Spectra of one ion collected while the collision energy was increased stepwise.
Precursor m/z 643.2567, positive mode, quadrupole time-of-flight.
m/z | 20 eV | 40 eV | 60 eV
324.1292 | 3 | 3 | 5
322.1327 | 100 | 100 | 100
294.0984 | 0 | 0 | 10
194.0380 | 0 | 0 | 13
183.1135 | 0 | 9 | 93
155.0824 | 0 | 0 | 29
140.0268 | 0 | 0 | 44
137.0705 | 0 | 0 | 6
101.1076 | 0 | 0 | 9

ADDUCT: [2M+H]+
FRAGMENTS: 194.0380 C10H9ClNO+; 183.1135 C9H15N2O2+; 155.0824 C7H11N2O2+; 140.0268 C7H7ClN+
FORMULA: C16H20ClN3O2
SMILES: CN(C(=O)C1CC(=O)N(c2ccccc2Cl)C1)C1CCNC1
NAME: 1-(2-chlorophenyl)-N-methyl-5-oxo-N-(pyrrolidin-3-yl)pyrrolidine-3-carboxamide
